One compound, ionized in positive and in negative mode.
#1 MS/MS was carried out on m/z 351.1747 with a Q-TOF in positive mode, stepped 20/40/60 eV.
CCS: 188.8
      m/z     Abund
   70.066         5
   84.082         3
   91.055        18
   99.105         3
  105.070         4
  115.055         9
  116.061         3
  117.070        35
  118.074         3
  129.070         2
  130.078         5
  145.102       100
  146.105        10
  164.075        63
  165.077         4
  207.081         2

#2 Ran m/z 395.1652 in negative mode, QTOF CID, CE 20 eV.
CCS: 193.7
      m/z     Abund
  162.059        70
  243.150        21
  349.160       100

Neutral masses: 350.1674 from 351.1747 as [M+H]+; 350.1670 from 395.1652 as [M+HCOO]-.
Molecular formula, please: C18H26N2O3S. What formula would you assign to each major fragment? from the [M+HCOO]- precursor, 349.160 C18H25N2O3S-; 243.150 C15H19N2O-; 162.059 C6H12NO2S-. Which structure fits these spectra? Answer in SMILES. CC(NC(=O)N1CC(C)S(=O)(=O)C(C)C1)c1cccc(C2CC2)c1. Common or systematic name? N-[1-(3-cyclopropylphenyl)ethyl]-2,6-dimethyl-1,1-dioxo-1lambda6-thiomorpholine-4-carboxamide.
